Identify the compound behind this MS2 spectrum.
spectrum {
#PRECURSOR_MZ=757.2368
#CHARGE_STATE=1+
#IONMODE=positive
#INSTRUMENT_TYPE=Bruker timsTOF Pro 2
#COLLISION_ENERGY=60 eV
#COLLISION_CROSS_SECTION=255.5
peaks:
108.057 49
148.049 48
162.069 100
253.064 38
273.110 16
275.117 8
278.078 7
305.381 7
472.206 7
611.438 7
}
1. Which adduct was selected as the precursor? [2M+H]+
2. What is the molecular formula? C17H19FN4O3S
3. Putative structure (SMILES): CC(C)S(=O)(=O)N(Cc1cc(-c2cnn(C)c2)no1)c1ccccc1F
